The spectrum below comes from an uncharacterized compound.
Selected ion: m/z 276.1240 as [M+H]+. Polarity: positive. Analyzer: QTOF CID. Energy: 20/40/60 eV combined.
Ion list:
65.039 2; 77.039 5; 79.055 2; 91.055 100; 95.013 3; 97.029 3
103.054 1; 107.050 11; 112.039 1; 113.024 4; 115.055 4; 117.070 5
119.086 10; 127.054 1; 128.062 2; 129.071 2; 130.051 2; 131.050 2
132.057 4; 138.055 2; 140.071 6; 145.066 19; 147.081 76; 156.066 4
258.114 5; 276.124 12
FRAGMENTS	147.081 C10H11O+; 145.066 C10H9O+; 91.055 C7H7+
DIAGNOSTIC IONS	91.055 = benzyl/tropylium; 77.039 = phenyl
FORMULA	C15H17NO4
GROUPS	carboxylic acid, amide, benzene ring
SMILES	C(=O)(O)C1(C(=O)NC(C)C2COc3ccccc32)CC1
